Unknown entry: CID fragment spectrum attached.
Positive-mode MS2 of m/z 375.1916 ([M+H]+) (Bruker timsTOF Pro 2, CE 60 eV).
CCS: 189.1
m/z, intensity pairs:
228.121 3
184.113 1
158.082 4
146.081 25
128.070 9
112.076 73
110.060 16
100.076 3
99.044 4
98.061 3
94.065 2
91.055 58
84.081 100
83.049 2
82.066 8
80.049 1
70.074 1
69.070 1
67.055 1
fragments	146.081 C6H12NO3+; 112.076 C6H10NO+; 110.060 C6H8NO+; 91.055 C7H7+; 84.081 C5H10N+
formula	C20H26N2O5
rdbe	9
smiles	O=C(Cc1ccccc1)N1CCCC(C(=O)N2CCC(O)(C(=O)O)CC2)C1
